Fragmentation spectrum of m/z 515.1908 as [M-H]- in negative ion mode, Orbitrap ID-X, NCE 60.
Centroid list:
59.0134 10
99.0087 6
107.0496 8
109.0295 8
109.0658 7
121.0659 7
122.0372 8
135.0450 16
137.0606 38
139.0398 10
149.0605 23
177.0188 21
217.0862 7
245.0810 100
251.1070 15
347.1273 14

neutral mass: 516.1995
precursor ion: C27H31O10-
fragments: 251.1070 C17H15O2-; 245.0810 C14H13O4-; 149.0605 C9H9O2-; 137.0606 C8H9O2-; 135.0450 C8H7O2-
diagnostic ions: 59.0134 = acetate or sugar cross-ring ion
formula: C27H32O10
rdbe: 12
class: Fatty Acyls / Eicosanoids
np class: Terpenoids > Triterpenoids
groups: ester; lactone; ketone; alcohol; methoxy; furan; epoxide
smiles: c1cc(C2OC(=O)CC34OC35C3C(=O)C(O)C6(C)CC3(O)C(C)(C6C(O)C(=O)OC)C5CCC24C)co1
